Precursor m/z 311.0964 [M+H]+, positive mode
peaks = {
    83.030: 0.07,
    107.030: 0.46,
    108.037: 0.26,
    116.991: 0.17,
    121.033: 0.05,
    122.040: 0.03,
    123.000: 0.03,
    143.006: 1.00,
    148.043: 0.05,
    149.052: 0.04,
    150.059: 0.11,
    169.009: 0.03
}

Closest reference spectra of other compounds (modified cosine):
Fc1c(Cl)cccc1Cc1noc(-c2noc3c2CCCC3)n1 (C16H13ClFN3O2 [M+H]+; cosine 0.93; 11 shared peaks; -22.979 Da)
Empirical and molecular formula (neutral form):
C15H16ClFN2O2
Note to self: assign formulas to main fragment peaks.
150.059 C8H7FN2+, 148.043 C8H5FN2+, 143.006 C7H5ClF+, 108.037 C7H5F+, 107.030 C7H4F+
In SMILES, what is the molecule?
CCOC1CC(c2nc(Cc3cccc(Cl)c3F)no2)C1
Substance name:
3-[(3-chloro-2-fluorophenyl)methyl]-5-(3-ethoxycyclobutyl)-1,2,4-oxadiazole
Instrument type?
Bruker timsTOF Pro 2
Energy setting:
60 eV
CCS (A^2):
163.6
